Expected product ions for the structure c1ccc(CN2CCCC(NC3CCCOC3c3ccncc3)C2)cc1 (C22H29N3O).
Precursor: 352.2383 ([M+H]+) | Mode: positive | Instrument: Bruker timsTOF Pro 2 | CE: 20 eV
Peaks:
[174.128]=100 [C12H16N+] [352.239]=44 [C22H30N3O+] [162.092]=25 [C10H12NO+] [191.155]=21 [C12H19N2+]
[91.055]=3 [C7H7+]
Collision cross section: 183.9
